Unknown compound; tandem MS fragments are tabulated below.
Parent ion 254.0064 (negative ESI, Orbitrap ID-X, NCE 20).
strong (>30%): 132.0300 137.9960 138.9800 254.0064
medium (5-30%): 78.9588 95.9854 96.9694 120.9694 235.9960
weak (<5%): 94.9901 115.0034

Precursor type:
[M-H]-
What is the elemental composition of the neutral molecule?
C6H10NO8P
Compound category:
Organic acids and derivatives > Carboxylic acids and derivatives > Amino acids, peptides, and analogues
Propose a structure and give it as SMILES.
C(CC(=O)O)(NC(=O)CP(=O)(O)O)C(=O)O
Record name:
Sparfosic acid
